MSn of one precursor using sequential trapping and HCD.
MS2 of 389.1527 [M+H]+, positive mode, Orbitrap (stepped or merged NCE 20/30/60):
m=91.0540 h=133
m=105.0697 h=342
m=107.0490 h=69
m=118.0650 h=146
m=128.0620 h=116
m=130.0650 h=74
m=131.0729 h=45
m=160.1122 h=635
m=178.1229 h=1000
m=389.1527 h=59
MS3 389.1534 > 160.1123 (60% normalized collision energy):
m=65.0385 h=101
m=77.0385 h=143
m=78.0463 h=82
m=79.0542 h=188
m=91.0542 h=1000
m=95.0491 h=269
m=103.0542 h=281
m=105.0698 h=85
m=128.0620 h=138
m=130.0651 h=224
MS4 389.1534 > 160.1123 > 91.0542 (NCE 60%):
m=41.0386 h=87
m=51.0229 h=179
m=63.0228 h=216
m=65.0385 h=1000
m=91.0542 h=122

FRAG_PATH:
C20H25N2O4S+ -(C9H11NO4S)-> C11H14N+ -(C4H7N)-> C7H7+
Question: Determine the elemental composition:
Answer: C20H24N2O4S
Question: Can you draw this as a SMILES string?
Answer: CC1CN(C(=O)NCc2ccc(S(C)(=O)=O)cc2)CC(c2ccccc2)O1
